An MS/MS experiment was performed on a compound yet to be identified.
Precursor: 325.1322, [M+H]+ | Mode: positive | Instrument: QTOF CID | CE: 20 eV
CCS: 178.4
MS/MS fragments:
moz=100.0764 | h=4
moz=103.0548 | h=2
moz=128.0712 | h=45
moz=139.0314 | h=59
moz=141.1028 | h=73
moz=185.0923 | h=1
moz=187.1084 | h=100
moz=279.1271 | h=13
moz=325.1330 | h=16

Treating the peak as [M+H]+ leaves a neutral of 325.1322 - 1.0073 = 324.1249 Da.
Mass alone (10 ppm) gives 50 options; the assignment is C16H21ClN2O3, error +2.6 ppm, RDBE 7.
Peak-by-peak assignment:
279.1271 C15H20ClN2O+, loss of formic acid (or H2O + CO) (CH2O2)
187.1084 C8H15N2O3+, loss of C8H7Cl
141.1028 C7H13N2O+, loss of C9H9ClO2
139.0314 C8H8Cl+, loss of C8H14N2O3
128.0712 C6H10NO2+, loss of C10H12ClNO
100.0764 C5H10NO+, loss of C11H12ClNO2
Structural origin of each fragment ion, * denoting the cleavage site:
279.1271 *C1CCCN1CC(=O)N(C)C(C)c1ccc(Cl)cc1
187.1084 *N(C)C(=O)CN1CCCC1C(=O)O
141.1028 *C1CCCN1CC(=O)N(*)C
139.0314 *C(C)c1ccc(Cl)cc1
Result: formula C16H21ClN2O3, SMILES CC(c1ccc(Cl)cc1)N(C)C(=O)CN1CCCC1C(=O)O
